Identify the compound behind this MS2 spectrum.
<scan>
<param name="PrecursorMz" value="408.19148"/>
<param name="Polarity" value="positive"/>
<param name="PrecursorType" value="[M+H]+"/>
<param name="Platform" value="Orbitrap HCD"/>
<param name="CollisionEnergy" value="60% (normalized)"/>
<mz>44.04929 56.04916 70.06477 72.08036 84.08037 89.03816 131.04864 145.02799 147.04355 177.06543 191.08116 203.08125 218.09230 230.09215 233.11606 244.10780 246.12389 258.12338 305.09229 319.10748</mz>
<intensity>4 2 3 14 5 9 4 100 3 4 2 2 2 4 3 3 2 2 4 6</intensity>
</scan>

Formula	C23H25N3O4
Name	methyl 3-[(1-benzofuran-2-ylcarbonyl)amino]-4-(4-ethylpiperazin-1-yl)benzoate
Smiles	CCN1CCN(c2ccc(C(=O)OC)cc2NC(=O)c2cc3ccccc3o2)CC1
